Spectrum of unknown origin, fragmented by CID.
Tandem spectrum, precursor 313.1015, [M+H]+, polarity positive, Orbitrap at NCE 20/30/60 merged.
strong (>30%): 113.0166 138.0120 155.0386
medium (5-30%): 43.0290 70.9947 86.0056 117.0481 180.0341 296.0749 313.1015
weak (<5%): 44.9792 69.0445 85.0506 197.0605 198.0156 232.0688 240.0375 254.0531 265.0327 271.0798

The [M+H]+ assignment implies a neutral mass of 313.1015 - 1.0073 = 312.0942 Da.
Of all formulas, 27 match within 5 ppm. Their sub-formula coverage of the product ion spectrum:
C10H16N8S2 +0.9 ppm, 100%
C9H18ClFN6OS +2.2 ppm, 81%
C8H18FN6O2PS +2.8 ppm, 94%
C10H16N8S2 was retained as the molecular formula: +0.9 ppm, RDBE 7, best fragment agreement.
What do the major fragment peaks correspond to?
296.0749 C10H14N7S2+, loss of ammonia (H3N)
155.0386 C5H7N4S+, loss of C5H10N4S
138.0120 C5H4N3S+, loss of C5H13N5S
113.0166 C4H5N2S+, loss of C6H12N6S
70.9947 C3H3S+, loss of C7H14N8S
Give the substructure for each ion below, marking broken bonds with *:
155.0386 *Cc1csc(N=C(N)N)n1
113.0166 *SCCNC(*)=NC
70.9947 *CCSC*
Which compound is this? Tiotidine, C10H16N8S2, SMILES CN=C(NC#N)NCCSCc1csc(N=C(N)N)n1.
Based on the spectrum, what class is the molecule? Thiazoles
